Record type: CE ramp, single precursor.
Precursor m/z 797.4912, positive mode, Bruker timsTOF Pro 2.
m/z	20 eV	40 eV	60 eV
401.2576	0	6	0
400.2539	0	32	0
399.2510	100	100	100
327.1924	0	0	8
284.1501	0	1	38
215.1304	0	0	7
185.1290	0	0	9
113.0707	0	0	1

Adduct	[2M+H]+
Formula	C21H30N6O2
Smiles	CC1(C)COCCN1CCNC(=O)N1CCn2c(Cc3ccccc3)nnc2C1
